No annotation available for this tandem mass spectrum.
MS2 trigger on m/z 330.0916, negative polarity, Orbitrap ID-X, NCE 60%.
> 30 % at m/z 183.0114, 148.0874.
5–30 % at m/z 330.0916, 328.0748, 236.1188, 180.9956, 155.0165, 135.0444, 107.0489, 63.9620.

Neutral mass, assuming [M-H]-: 330.0916 + 1.0073 = 331.0989 Da.
Candidate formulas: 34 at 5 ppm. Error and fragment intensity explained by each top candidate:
C16H17N3O3S -0.6 ppm, 100%
C11H18ClN7OS +2.0 ppm, 92%
C13H18FN3O4S -4.0 ppm, 100%
C11H12F3N7O2 -4.8 ppm, 89%
Tied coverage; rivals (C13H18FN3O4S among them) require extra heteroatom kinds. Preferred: C16H17N3O3S, -0.6 ppm, RDBE 10.
Consistent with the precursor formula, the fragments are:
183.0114 C8H7O3S-, loss of C8H9N3
180.9956 C8H5O3S-, loss of C8H11N3
155.0165 C7H7O2S-, loss of C9H9N3O
148.0874 C8H10N3-, loss of C8H6O3S
107.0489 C5H5N3-, loss of C11H11O3S
63.9620 O2S-, loss of C16H16N3O
Bond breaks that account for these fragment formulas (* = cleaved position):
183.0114 *S(=O)(=O)c1ccc2c(c1)COC2
180.9956 *S(=O)(=O)c1ccc2c(c1)COC2
148.0874 *Nc1cnc(CC2CC2)nc1
107.0489 *Cc1ncc(N*)cn1
Note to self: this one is O=S(=O)(Nc1cnc(CC2CC2)nc1)c1ccc2c(c1)COC2, C16H17N3O3S.
